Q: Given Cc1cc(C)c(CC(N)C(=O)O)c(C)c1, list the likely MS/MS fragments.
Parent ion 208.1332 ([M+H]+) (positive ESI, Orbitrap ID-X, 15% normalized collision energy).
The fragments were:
| m/z | intensity | assignment |
| :--- | :--- | :--- |
| 191.107 | 100 | C12H15O2+ |
| 145.101 | 94 | C11H13+ |
| 162.128 | 88 | C11H16N+ |
| 208.133 | 37 | C12H18NO2+ |
| 149.096 | 19 | C10H13O+ |
| 161.096 | 9 | C11H13O+ |
